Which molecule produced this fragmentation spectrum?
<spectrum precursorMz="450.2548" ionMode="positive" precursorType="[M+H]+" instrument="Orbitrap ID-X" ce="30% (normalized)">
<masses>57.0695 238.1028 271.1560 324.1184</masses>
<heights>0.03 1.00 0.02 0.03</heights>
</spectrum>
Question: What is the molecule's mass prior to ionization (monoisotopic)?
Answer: 449.2479
Question: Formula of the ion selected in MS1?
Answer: C27H33FN3O2+
Question: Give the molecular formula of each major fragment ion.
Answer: 238.1028 C16H13FN+
Question: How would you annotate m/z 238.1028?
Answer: C16H13FN+
Question: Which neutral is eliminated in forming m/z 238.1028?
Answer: C11H20N2O2
Question: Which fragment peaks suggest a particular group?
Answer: 57.0695 = butyl cation
Question: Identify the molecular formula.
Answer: C27H32FN3O2
Question: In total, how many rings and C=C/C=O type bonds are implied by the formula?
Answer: 13
Question: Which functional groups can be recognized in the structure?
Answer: amide, tertiary amine, benzene ring, indole, piperidine, aryl fluoride
Question: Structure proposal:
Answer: O=C(NCC1CCCO1)C1CCN(Cc2cc3ccccc3n2Cc2ccc(F)cc2)CC1
Question: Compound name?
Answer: 1-({1-[(4-FLUOROPHENYL)METHYL]-1H-INDOL-2-YL}METHYL)-N-[(OXOLAN-2-YL)METHYL]PIPERIDINE-4-CARBOXAMIDE
